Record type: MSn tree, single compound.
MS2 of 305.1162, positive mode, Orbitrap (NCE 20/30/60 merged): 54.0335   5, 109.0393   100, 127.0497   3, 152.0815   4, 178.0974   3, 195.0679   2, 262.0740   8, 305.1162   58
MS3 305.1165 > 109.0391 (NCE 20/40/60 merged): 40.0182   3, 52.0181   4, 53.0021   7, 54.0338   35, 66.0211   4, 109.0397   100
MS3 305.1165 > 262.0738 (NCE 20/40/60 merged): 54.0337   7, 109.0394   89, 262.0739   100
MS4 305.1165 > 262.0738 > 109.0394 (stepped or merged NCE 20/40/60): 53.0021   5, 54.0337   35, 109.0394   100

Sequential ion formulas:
C15H18ClN4O+ -(C10H13ClN2)-> C5H5N2O+
C15H18ClN4O+ -(C2H5N)-> C13H13ClN3O+ -(C8H8ClN)-> C5H5N2O+
1. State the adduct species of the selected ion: [M+H]+
2. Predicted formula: C15H17ClN4O
3. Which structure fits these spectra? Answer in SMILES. Cn1nccc1C(=O)N1CCN(c2ccc(Cl)cc2)CC1
4. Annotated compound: 1-(4-chlorophenyl)-4-[(1-methyl-1H-pyrazol-5-yl)carbonyl]piperazine
